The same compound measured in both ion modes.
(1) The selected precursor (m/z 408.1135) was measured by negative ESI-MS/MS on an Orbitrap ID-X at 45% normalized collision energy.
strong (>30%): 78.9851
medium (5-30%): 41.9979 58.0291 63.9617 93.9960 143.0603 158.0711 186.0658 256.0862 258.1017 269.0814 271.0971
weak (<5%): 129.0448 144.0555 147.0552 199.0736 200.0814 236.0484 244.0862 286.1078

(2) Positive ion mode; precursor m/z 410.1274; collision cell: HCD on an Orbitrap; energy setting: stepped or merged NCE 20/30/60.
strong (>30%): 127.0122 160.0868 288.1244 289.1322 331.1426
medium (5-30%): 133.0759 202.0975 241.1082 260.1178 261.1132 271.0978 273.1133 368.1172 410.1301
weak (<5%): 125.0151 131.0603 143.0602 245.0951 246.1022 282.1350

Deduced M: 409.1208 from 408.1135 as [M-H]-, 409.1201 from 410.1274 as [M+H]+.
Formula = C20H19N5O3S
Fragments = from the [M-H]- precursor, 58.0291 C2H4NO-, 41.9979 CNO-
Smiles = C1C(c2ccccc2NS(C)(=O)=O)=NN(C(C)=O)C1c1cccc2nccnc12
